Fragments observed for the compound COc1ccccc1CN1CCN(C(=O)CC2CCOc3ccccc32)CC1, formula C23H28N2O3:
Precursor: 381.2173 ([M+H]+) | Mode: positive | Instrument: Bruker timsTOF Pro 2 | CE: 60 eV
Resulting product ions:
121.065:185[C8H9O+] 93.070:63[C7H9+] 91.055:999[C7H7+]
CCS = 188.7
